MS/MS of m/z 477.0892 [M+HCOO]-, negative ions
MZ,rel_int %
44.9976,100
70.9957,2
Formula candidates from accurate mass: C21H21ClN2O4S (-0.1 ppm), C18H16N4O9 (-1.7 ppm), C14H12F4N8O4 (-1.8 ppm), C12H21ClF4N2O8 (-2.9 ppm), C14H18ClFN8O3S (+3.4 ppm); 155 CHNOPSFCl formulas within 5 ppm. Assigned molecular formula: C21H21ClN2O4S. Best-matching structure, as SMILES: O(C)c1cc(C(=O)NCCc2csc(-c3ccc(Cl)cc3)n2)cc(OC)c1OC. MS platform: Orbitrap ID-X. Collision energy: NCE 60%.
